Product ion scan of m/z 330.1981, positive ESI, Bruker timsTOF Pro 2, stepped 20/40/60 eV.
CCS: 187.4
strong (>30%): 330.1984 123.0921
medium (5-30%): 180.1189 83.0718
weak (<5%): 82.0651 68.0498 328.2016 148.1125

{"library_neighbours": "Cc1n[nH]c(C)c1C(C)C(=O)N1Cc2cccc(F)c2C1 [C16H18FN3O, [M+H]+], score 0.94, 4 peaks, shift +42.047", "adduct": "[M+H]+", "neutral_mass": "329.1903", "candidate_formulas": "C19H24FN3O (+1.5 ppm), C16H25F2N3O2 (-2.0 ppm), C9H25F2N9S (-4.1 ppm), C22H23N3 (+4.9 ppm); 24 CHNOPSFCl formulas within 10 ppm", "formula": "C19H24FN3O", "fragments": "180.1189 C11H15FN+, 123.0921 C7H11N2+, 83.0718 C5H9N+, 82.0651 C5H8N+", "groups": "amide, benzene ring, piperidine, pyrazole, aryl fluoride", "smiles": "Cc1n[nH]c(C)c1C(C)C(=O)N1CCC(c2ccccc2F)CC1"}
